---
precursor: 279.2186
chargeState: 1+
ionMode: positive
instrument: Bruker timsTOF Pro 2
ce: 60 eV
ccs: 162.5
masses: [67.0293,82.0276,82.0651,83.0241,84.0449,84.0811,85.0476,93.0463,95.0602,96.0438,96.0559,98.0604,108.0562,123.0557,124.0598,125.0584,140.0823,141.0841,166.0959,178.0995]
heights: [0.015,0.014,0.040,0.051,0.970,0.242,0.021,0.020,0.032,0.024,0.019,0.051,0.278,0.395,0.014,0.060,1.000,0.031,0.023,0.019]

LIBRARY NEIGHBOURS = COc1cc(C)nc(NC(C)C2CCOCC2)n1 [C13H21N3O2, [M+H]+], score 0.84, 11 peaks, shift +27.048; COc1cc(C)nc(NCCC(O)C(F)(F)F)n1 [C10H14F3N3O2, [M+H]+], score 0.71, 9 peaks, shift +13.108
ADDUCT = [M+H]+
CANDIDATE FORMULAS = C15H26N4O (+2.4 ppm), C13H31N2O2P (-3.6 ppm), C14H31ClN2O (-4.2 ppm), C12H30N4OS (-9.7 ppm); 7 CHNOPSFCl formulas within 10 ppm
FORMULA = C15H26N4O
FRAGMENTS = 140.0823 C6H10N3O+; 125.0584 C5H7N3O+; 123.0557 C6H7N2O+; 108.0562 C5H6N3+; 95.0602 C5H7N2+; 84.0811 C5H10N+; 82.0651 C5H8N+
DIAGNOSTIC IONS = 84.0811 = tetrahydropyridinium (piperidine type)
GROUPS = methoxy, tertiary amine, piperidine, pyrimidine
SMILES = c1(OC)cc(C)nc(NC2CCN(C(C)(C)C)CC2)n1
NAME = N-(1-tert-butylpiperidin-4-yl)-4-methoxy-6-methylpyrimidin-2-amine
